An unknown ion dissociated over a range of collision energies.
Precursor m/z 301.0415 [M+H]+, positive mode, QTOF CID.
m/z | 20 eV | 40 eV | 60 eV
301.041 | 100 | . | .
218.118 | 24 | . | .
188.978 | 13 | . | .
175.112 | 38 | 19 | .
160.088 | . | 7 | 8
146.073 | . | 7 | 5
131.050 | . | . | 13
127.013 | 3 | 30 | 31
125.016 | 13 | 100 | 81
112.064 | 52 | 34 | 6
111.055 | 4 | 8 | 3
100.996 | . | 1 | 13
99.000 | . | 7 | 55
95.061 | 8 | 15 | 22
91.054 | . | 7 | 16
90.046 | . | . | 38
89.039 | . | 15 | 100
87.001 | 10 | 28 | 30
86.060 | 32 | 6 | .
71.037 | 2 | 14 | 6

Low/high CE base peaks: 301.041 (C12H14ClN2O3S+) / 89.039 (C7H5+).
formula: C12H13ClN2O3S
smiles: Cc1ccc(S(=O)(=O)Nc2onc(C)c2C)cc1Cl
name: 3-chloro-N-(3,4-dimethyl-1,2-oxazol-5-yl)-4-methylbenzene-1-sulfonamide
